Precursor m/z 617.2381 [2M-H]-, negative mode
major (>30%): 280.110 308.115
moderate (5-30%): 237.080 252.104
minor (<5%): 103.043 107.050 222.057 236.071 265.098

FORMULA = C16H15N5O2
GROUPS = amide; methoxy; benzene ring
SMILES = O(C)c1ccc(C(=O)Nc2cccc(-c3nnn[nH]3)c2)c(C)c1
INSTRUMENT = Bruker timsTOF Pro 2
COLLISION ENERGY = 40 eV
CCS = 256.4
